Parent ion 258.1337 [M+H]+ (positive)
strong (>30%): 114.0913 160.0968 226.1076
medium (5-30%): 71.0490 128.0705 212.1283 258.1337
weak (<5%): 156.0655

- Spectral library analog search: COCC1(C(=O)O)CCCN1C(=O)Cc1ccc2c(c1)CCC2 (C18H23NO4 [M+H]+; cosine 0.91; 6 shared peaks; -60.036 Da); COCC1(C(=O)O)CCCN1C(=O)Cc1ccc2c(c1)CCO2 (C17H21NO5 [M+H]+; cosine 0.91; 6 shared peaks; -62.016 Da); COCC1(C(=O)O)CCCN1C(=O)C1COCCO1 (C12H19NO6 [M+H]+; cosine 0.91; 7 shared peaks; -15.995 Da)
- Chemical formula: C12H19NO5
- Please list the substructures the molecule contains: carboxylic acid, amide, methoxy, pyrrolidine
- Report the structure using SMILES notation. COCC1(C(=O)O)CCCN1C(=O)C1CCCO1
- MS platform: Orbitrap ID-X
- Which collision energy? NCE 20
